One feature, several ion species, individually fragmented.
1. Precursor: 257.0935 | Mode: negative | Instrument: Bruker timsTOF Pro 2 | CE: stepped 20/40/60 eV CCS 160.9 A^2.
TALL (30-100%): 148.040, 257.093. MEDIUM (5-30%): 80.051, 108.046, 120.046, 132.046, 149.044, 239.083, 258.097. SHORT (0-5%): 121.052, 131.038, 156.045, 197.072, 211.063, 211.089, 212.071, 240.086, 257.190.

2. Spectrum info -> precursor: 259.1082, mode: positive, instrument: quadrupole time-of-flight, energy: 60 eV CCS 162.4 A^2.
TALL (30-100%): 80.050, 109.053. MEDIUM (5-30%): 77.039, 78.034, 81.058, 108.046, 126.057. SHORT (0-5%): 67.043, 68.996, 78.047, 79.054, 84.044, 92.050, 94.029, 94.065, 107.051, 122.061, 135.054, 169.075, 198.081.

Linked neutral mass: 258.1008 from 257.0935 as [M-H]-, 258.1009 from 259.1082 as [M+H]+
Question: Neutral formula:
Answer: C14H14N2O3
Question: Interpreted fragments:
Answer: from the [M+H]+ precursor, 109.053 C6H7NO+, 108.046 C6H6NO+, 80.050 C5H6N+, 78.034 C5H4N+, 77.039 C6H5+
Question: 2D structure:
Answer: c1cc(C)c(O)c(NC(=O)c2ccn(C)c(=O)c2)c1
Question: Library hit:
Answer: N-(2-hydroxy-3-methylphenyl)-1-methyl-2-oxo-1,2-dihydropyridine-4-carboxamide
